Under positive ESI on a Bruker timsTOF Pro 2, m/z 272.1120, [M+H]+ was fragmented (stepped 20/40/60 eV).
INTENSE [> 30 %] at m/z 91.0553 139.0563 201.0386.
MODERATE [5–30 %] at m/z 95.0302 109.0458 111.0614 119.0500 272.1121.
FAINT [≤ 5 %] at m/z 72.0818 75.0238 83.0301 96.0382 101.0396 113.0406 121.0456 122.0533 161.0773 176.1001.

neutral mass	271.1042
formula	C13H18FNO2S
precursor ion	C13H19FNO2S+
fragments	201.0386 C9H10FO2S+; 121.0456 C8H6F+; 109.0458 C7H6F+; 96.0382 C6H5F+; 95.0302 C6H4F+
rdbe	5
smiles	C=C(C)CNC(C)c1ccc(S(C)(=O)=O)c(F)c1
